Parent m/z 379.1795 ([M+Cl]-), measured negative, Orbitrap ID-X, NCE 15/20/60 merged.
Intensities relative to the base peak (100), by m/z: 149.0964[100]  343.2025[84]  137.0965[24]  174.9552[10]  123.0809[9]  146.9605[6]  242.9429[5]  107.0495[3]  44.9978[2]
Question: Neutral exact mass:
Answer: 344.2100
Question: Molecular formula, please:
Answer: C20H28N2O3
Question: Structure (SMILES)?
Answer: Cc1ccc(C(C)C)c(OCC(=O)NN=C2CC(=O)CC(C)(C)C2)c1
